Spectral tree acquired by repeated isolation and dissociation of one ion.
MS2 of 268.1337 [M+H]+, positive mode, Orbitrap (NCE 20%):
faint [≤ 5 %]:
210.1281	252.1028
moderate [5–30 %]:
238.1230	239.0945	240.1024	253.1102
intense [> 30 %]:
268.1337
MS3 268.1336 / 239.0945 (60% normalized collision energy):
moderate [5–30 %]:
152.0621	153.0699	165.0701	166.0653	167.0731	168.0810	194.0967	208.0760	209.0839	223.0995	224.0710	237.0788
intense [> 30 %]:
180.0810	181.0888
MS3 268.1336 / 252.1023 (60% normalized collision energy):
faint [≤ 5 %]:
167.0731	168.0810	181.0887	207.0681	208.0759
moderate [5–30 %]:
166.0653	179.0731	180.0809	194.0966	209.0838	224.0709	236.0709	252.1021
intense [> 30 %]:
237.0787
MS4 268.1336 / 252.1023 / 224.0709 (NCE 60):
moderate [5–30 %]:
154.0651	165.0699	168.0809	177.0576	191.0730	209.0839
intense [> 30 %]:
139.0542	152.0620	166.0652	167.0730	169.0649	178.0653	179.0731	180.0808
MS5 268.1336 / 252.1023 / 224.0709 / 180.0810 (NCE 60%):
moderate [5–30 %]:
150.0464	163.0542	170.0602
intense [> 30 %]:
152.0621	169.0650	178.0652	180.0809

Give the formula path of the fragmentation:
C17H18NO2+, minus C2H5 gives C15H13NO2+
C17H18NO2+, minus CH4 gives C16H14NO2+, minus C2H4 gives C14H10NO2+, minus CO2 gives C13H10N+
Q: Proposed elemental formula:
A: C17H17NO2
Q: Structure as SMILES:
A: CCc1cccc2c1N(C)Cc1cc3c(cc1-2)OCO3
Q: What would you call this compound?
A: HLY78
